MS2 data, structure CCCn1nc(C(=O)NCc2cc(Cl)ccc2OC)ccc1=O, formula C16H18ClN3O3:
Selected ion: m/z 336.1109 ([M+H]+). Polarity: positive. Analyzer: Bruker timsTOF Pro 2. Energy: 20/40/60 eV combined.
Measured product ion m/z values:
mzs <- c(89.0390, 91.0548, 99.0002, 123.0196, 125.0161, 127.0314, 155.0268, 336.1118)
intensities <- c(20, 11, 8, 3, 100, 11, 88, 88)
annotation <- c("C7H5+", "C7H7+", "C5H4Cl+", "C5H3N2O2+", "C7H6Cl+", "C7H8Cl+", "C8H8ClO+", "C16H19ClN3O3+")
CCS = 185.6
